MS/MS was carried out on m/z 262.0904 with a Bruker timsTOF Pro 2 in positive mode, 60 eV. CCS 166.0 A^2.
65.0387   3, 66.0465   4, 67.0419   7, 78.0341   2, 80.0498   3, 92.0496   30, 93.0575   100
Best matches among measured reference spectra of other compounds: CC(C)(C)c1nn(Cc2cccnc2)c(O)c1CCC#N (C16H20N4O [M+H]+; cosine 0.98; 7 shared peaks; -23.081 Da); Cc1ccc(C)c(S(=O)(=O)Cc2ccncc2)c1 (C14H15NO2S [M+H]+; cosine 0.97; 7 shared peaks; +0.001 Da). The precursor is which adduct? [M+H]+. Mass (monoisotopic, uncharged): 261.0823. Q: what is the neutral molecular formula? C14H15NO2S. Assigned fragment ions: 93.0575 C6H7N+; 92.0496 C6H6N+; 80.0498 C5H6N+. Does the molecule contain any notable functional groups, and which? sulfone; benzene ring; pyridine. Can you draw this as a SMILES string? Cc1ccc(S(=O)(=O)Cc2ccncc2)cc1C.
